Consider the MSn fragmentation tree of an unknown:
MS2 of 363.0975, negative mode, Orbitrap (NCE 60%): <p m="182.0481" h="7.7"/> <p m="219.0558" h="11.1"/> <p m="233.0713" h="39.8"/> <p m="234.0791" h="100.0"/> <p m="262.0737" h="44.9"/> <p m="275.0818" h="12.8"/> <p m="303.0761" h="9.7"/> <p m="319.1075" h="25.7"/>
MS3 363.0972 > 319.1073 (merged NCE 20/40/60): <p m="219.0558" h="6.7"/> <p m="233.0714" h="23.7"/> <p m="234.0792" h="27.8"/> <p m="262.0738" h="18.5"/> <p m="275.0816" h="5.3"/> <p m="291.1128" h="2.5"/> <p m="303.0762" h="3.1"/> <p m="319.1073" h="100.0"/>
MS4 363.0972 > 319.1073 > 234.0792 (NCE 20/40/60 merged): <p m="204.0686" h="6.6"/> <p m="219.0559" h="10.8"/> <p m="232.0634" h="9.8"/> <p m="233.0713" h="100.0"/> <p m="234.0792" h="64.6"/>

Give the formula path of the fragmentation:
C20H15N2O5- -(CO2)-> C19H15N2O3- -(C4H5O2)-> C15H10N2O-
So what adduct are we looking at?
[M-H]-
What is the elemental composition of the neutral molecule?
C20H16N2O5
Any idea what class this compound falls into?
Alkaloids and derivatives / Camptothecins
To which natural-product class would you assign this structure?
Alkaloids; Tryptophan alkaloids; Pyrroloquinoline alkaloids
Compound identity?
10-Hydroxycamptothecin
Structure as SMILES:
CCC1(O)C(=O)OCc2c1cc1n(c2=O)Cc2cc3cc(O)ccc3nc2-1
